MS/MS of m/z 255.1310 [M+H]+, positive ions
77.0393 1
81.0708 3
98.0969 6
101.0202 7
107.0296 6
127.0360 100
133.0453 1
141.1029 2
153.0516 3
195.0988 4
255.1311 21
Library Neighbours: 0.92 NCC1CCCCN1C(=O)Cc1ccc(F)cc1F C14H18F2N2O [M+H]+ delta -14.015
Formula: C13H16F2N2O
Fragments: 127.0360 C7H5F2+; 107.0296 C7H4F+; 98.0969 C6H12N+
Smiles: C1CCCC1(CNC(N)=O)c1ccc(F)cc1F
Instrument: Bruker timsTOF Pro 2
Collision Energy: 20/40/60 eV combined
Ccs: 157.8
